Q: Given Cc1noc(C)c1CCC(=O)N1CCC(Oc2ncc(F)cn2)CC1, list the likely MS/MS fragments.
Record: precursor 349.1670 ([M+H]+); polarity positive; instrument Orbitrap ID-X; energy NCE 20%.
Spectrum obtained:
strong (>30%): 235.1442 [C13H19N2O2+]
medium (5-30%): 84.0806 [C5H10N+] 115.0301 [C4H4FN2O+] 349.1668 [C17H22FN4O3+]
